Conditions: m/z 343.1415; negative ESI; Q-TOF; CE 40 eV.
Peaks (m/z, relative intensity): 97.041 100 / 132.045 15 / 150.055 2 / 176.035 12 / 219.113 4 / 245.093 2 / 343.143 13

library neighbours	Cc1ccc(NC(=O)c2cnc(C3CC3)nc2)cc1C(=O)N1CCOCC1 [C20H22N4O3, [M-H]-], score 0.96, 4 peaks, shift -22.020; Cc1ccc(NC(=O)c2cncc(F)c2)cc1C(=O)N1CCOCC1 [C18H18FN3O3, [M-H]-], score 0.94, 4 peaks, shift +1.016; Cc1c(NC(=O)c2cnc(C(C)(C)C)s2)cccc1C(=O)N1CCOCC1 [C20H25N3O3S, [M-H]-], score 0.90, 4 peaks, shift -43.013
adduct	[M-H]-
candidate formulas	C17H20N4O4 (+0.9 ppm), C18H16N8 (-3.0 ppm), C13H30ClN2O2PS (+9.8 ppm); 62 CHNOPSFCl formulas within 10 ppm
formula	C17H20N4O4
precursor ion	C17H19N4O4-
rdbe	10
groups	amide; benzene ring; morpholine; imidazole
smiles	C1CN(C(=O)c2cc(NC(=O)c3c[nH]c(=O)n3C)ccc2C)CCO1
